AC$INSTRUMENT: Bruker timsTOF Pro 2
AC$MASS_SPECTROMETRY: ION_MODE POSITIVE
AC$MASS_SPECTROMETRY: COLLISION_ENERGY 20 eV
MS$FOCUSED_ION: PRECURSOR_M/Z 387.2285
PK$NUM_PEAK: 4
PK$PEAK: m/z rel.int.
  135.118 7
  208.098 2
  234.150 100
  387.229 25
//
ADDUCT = [M+H]+
FORMULA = C22H30N2O4
PRECURSOR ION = C22H31N2O4+
FRAGMENTS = 234.150 C14H20NO2+, 135.118 C10H15+
GROUPS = amide, methoxy, benzene ring
SMILES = COc1ccc(NC(=O)CCNC(=O)C23CC4CC(CC(C4)C2)C3)cc1OC
NAME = 3-[(adamantan-1-yl)formamido]-N-(3,4-dimethoxyphenyl)propanamide
